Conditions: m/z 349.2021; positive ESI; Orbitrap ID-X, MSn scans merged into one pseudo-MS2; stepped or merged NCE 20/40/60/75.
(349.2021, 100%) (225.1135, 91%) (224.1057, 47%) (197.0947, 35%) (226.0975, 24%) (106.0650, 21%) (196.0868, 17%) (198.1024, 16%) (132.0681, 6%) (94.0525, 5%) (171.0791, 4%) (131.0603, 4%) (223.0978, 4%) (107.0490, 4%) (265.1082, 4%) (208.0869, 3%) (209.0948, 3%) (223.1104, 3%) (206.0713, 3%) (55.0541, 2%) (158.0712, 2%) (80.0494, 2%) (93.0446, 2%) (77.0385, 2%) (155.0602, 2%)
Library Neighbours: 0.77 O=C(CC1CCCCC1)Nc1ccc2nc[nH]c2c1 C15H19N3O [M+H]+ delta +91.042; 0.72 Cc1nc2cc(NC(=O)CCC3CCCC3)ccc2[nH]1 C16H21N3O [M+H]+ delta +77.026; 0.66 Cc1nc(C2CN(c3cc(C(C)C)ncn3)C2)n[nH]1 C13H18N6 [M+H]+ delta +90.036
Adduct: [M+H]+
Candidate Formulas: C13H25F5N4O (-0.1 ppm), C21H24N4O (-0.5 ppm), C10H27ClF2N8O (-4.6 ppm); 17 CHNOPSFCl formulas within 5 ppm
Formula: C21H24N4O
Diagnostic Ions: 77.0385 = phenyl
Smiles: Cc1ccn2cc(-c3ccc(NC(=O)CCC4CCCC4)cc3)nc2n1
Name: 3-CYCLOPENTYL-N-(4-{7-METHYLIMIDAZO[1,2-A]PYRIMIDIN-2-YL}PHENYL)PROPANAMIDE
